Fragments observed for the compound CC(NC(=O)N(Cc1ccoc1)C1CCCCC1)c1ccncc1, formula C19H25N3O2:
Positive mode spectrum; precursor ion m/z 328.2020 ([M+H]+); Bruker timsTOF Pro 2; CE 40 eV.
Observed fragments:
79.042 (34, C5H5N+), 81.034 (196, C5H5O+), 106.053 (31, C6H6N2+), 106.065 (29, C7H8N+), 107.073 (32, C7H9N+), 121.076 (83, C7H9N2+), 122.084 (70, C7H10N2+), 134.048 (128, C7H6N2O+), 149.071 (999, C8H9N2O+)
